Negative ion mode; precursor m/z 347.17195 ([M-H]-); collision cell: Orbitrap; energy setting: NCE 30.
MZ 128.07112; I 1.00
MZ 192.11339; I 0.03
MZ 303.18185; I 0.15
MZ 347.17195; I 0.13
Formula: C17H24N4O4. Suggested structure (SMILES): CN(CC(=O)N1CCCC(C(=O)O)C1)C(=O)C1CC1c1cnn(C)c1.
